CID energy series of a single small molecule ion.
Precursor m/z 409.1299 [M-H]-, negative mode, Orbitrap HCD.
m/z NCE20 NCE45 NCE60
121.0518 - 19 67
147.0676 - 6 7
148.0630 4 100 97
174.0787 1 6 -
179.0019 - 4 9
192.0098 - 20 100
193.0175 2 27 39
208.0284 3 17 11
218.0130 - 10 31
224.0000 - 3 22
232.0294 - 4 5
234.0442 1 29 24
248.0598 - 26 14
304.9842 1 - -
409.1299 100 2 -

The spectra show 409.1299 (C19H18ClN8O-) as the strongest signal at low energy, with 192.0098 (C9H5ClN2O-) taking its place at high energy.
Q: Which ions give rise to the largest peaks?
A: 248.0598 C12H11ClN3O-, 234.0442 C11H9ClN3O-, 218.0130 C10H5ClN3O-, 208.0284 C9H7ClN3O-, 193.0175 C9H6ClN2O-, 192.0098 C9H5ClN2O-, 148.0630 C6H6N5-, 121.0518 C5H5N4-
Q: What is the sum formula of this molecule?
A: C19H19ClN8O
Q: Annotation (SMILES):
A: c1(=O)[nH]c(CN2CCN(c3cncc4nc(C)nn34)CC2)nc2ccc(Cl)cc12
